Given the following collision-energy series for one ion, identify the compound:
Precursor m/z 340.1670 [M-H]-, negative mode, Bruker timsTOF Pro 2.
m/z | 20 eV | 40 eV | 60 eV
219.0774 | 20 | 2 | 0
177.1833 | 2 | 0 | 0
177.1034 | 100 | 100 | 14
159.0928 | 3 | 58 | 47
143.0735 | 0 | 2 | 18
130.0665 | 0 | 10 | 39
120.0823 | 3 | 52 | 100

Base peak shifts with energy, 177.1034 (C10H13N2O-) first, then 120.0823 (C8H10N-) at the top of the ramp.
1. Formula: C19H23N3O3
2. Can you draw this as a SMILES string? COc1cccc(CNC(=O)NCC(=O)Nc2c(C)cccc2C)c1
3. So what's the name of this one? N-(2,6-dimethylphenyl)-2-({[(3-methoxyphenyl)methyl]carbamoyl}amino)acetamide
